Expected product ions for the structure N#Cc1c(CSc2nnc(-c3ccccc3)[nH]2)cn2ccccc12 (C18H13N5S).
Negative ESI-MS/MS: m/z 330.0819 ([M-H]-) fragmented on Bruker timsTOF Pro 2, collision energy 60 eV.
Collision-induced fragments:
>30%: 147.015 | 5-30%: 115.030, 185.016, 116.053 | <5%: 144.058 [C8H6N3-]
